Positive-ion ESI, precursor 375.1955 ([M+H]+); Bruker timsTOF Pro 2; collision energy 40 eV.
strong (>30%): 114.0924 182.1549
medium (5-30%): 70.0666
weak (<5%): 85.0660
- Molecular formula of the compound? C20H27ClN4O
- Structure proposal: Cn1c(CN(CC2CCCO2)C2CCCC2)nnc1-c1ccc(Cl)cc1
